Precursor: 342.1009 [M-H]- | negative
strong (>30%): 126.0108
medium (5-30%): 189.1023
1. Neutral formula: C18H18ClN3O2
2. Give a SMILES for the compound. O=C(Nc1cccc(N2CCCCC2=O)c1)Nc1ccccc1Cl
3. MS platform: Orbitrap ID-X
4. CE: 20% (normalized)
